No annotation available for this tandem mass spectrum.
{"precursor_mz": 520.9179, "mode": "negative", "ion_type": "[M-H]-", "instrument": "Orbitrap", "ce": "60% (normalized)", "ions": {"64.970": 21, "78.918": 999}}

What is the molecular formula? C20H16Br2N2O3S. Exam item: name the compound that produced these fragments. RS-1. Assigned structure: c1ccc(CNS(=O)(=O)c2cc(C(=O)Nc3ccc(Br)cc3)ccc2Br)cc1.
